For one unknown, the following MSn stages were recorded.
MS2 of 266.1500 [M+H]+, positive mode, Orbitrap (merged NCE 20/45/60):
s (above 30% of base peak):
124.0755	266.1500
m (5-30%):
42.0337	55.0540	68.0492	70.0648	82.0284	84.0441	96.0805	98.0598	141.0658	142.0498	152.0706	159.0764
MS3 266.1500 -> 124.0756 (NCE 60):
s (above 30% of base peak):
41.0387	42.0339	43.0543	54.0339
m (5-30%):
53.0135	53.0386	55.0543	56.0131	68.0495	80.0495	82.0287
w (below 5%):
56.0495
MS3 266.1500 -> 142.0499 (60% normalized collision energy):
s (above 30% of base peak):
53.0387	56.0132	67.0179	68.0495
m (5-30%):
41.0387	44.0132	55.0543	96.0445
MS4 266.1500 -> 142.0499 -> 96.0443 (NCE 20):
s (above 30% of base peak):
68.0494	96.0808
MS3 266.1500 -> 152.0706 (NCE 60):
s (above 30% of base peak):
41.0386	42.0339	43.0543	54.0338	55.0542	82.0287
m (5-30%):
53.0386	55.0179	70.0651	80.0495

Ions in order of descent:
C13H20N3O3+ -(C6H10N2O2)-> C7H10NO+
C13H20N3O3+ -(C5H10N2O)-> C8H10NO2+
Question: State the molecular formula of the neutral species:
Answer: C13H19N3O3
Question: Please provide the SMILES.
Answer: Cc1nc(C(C)C)oc1C(=O)N1CCC(C(N)=O)C1
